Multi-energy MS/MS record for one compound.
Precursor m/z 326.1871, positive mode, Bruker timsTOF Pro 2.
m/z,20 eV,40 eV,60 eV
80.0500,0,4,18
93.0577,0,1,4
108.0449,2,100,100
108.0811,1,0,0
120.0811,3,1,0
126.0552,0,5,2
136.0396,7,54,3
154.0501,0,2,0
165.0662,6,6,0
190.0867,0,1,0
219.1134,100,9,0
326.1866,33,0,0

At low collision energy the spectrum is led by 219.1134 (C12H15N2O2+); at high energy, 108.0449 (C6H6NO+) takes over.
Anyone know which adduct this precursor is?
[M+H]+
So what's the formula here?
C19H23N3O2
What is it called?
4-methyl-6-{4-[methyl(phenyl)amino]piperidine-1-carbonyl}pyridin-2-ol
Structure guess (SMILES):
Cc1cc(O)nc(C(=O)N2CCC(N(C)c3ccccc3)CC2)c1
